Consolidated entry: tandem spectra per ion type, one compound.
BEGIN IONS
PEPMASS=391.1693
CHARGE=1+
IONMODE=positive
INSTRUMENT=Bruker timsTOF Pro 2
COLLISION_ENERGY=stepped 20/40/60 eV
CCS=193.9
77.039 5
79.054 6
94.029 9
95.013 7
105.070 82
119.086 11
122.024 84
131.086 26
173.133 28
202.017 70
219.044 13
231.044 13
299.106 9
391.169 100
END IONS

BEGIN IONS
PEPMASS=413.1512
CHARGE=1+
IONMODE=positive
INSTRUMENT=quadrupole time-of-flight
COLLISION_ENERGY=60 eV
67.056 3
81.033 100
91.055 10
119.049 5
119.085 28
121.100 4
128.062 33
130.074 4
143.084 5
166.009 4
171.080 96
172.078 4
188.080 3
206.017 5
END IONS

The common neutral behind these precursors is 390.1620 from 391.1693 as [M+H]+; 390.1620 from 413.1512 as [M+Na]+.
Question: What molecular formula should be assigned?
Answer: C20H26N2O4S
Question: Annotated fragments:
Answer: from the [M+H]+ precursor, 202.017 C7H8NO4S+; 173.133 C13H17+; 131.086 C10H11+; 122.024 C6H4NO2+; 105.070 C8H9+
Question: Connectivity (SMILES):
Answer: Cc1ccc(C2C(C)CCCN2C(=O)c2ccc(CNS(C)(=O)=O)o2)cc1
